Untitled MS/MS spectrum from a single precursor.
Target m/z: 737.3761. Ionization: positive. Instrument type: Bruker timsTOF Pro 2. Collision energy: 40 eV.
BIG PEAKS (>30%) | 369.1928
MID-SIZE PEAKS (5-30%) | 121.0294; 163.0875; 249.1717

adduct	[2M+H]+
precursor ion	C40H49N8O6+
formula	C20H24N4O3
smiles	Cc1ncc(C(=O)N2CCN(C(=O)c3ccc(O)cc3)CC2)c(C(C)C)n1
